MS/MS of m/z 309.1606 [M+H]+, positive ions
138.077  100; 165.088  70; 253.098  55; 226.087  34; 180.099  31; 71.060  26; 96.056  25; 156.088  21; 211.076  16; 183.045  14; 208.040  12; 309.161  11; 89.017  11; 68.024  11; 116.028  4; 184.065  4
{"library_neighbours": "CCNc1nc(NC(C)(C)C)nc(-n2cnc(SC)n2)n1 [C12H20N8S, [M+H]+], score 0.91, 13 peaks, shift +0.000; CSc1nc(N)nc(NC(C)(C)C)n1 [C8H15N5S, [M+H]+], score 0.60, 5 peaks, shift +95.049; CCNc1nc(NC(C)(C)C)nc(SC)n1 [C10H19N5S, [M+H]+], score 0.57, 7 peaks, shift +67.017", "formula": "C12H20N8S", "fragments": "253.098 C8H13N8S+, 208.040 C6H6N7S+, 138.077 C5H8N5+, 116.028 C3H6N3S+, 68.024 C2H2N3+", "smiles": "CCC(C)Nc1nc(N(C)C)nc(-n2cnc(SC)n2)n1", "name": "N4-(BUTAN-2-YL)-N2,N2-DIMETHYL-6-[3-(METHYLSULFANYL)-1H-1,2,4-TRIAZOL-1-YL]-1,3,5-TRIAZINE-2,4-DIAMINE", "instrument": "Orbitrap ID-X", "collision_energy": "NCE 45%"}
